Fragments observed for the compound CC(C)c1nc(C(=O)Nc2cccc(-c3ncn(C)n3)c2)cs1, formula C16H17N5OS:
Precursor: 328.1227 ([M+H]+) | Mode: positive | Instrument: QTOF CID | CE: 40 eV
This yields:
BEGIN PEAKS
(83.990 9) C3H2NS+
(126.038 10) C6H8NS+
(154.033 100) C7H8NOS+
(156.028 5)
(158.072 3) C9H8N3+
(310.112 4) C16H16N5S+
END PEAKS
Collision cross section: 188.8
